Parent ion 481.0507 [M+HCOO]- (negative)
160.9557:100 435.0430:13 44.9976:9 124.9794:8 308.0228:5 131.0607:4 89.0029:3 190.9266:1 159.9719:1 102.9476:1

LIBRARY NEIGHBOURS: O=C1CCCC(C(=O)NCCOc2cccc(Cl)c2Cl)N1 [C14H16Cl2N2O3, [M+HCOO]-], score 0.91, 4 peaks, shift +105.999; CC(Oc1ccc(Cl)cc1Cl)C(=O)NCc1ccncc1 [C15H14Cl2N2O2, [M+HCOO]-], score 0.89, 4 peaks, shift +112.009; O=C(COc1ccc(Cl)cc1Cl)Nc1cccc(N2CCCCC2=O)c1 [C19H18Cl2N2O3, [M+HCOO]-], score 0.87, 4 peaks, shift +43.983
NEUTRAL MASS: 436.0528
CANDIDATE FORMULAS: C19H18Cl2N4O2S (-0.6 ppm), C16H13ClN6O7 (-2.1 ppm), C16H18ClF5O4S (-2.2 ppm), C18H16ClF3O7 (-2.7 ppm); 183 CHNOPSFCl formulas within 5 ppm
FORMULA: C19H18Cl2N4O2S
PRECURSOR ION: C20H19Cl2N4O4S-
RDBE: 12
SMILES: CSc1nnc(CNC(=O)COc2ccc(Cl)cc2Cl)n1-c1cccc(C)c1
INSTRUMENT: Orbitrap ID-X, MSn scans merged into one pseudo-MS2
COLLISION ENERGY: stepped or merged NCE 15/20/40/60
